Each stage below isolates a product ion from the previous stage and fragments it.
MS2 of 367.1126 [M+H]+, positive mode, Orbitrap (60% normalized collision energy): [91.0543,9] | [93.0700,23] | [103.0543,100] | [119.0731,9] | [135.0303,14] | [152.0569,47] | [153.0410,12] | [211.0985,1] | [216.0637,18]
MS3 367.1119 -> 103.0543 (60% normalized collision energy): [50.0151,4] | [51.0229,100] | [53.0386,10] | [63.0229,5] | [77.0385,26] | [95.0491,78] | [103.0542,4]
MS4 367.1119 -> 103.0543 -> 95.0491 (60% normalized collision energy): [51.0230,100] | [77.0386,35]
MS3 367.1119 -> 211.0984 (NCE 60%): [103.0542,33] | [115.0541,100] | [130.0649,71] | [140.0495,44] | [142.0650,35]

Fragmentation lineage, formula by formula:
C15H14F3N6O2+ -(C7H7F3N6O2)-> C8H7+
C15H14F3N6O2+ -(C3H3F3N2O2)-> C12H11N4+
Q: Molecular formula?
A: C15H13F3N6O2
Q: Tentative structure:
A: Nc1nc(OCc2ccc(CNC(=O)C(F)(F)F)cc2)c2[nH]cnc2n1
